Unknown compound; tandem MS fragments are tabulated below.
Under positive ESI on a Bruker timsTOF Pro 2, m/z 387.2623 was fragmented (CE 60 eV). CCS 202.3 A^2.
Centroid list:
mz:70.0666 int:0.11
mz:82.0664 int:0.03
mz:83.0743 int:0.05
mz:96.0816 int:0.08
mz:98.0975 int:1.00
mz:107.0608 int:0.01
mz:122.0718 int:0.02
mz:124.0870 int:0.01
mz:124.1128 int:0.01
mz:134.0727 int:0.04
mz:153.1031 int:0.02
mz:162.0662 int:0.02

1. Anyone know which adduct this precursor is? [M+H]+
2. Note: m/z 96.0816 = C6H10N+
3. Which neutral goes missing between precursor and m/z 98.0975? C13H19N7O
4. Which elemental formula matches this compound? C19H30N8O
5. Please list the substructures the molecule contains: amide; tertiary amine; piperidine; pyrazole
6. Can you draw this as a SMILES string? Cc1c(C(=O)NC2CCN(C3CCN(C)CC3)CC2)nnn1-c1ccn(C)n1
7. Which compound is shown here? 5-methyl-1-(1-methyl-1H-pyrazol-3-yl)-N-{1'-methyl-[1,4'-bipiperidin]-4-yl}-1H-1,2,3-triazole-4-carboxamide
